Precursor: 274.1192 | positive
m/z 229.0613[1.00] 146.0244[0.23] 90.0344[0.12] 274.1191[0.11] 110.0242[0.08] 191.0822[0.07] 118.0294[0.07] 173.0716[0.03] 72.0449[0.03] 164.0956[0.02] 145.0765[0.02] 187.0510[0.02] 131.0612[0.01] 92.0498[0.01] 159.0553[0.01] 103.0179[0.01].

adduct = [M+H]+
formula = C14H15N3O3
neutral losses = C2H7N (dimethylamine or ethylamine) to 229.0613
groups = amide; benzene ring
smiles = Cc1cc(C(=O)Nc2cccc(C(=O)N(C)C)c2)no1
name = N-[3-(dimethylcarbamoyl)phenyl]-5-methyl-1,2-oxazole-3-carboxamide
instrument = Bruker timsTOF Pro 2
collision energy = 20/40/60 eV combined
ccs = 166.6
